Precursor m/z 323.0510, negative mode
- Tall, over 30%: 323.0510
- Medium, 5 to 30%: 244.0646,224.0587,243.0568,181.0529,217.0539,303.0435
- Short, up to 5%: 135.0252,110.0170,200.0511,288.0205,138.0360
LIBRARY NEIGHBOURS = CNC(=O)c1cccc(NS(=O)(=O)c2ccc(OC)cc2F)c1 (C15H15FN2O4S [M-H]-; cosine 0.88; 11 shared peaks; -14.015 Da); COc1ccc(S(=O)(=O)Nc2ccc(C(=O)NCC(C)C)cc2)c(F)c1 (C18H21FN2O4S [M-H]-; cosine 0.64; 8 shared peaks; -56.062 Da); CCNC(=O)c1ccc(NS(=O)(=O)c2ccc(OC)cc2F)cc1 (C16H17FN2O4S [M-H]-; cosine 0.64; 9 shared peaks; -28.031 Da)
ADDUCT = [M-H]-
FORMULA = C14H13FN2O4S
PRECURSOR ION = C14H12FN2O4S-
GROUPS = amide; methoxy; aniline nitrogen; sulfonamide; benzene ring; aryl fluoride
SMILES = COc1ccc(S(=O)(=O)Nc2cccc(C(N)=O)c2)c(F)c1
NAME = 3-(2-fluoro-4-methoxybenzenesulfonamido)benzamide
INSTRUMENT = Bruker timsTOF Pro 2
COLLISION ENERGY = 20/40/60 eV combined
CCS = 171.7
